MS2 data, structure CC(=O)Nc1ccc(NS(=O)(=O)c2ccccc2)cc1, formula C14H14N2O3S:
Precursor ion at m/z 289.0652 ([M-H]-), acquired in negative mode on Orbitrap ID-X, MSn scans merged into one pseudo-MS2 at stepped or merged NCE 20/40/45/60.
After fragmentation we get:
289.065 100 C14H13N2O3S-
141.001 26 C6H5O2S-
149.072 24 C8H9N2O-
225.103 23
63.962 16 O2S-
182.085 16
148.064 14 C8H8N2O-
106.054 8 C6H6N2-
133.041 5 C7H5N2O-
93.034 4
246.046 3 C12H10N2O2S-
183.092 3
41.998 2 CNO-
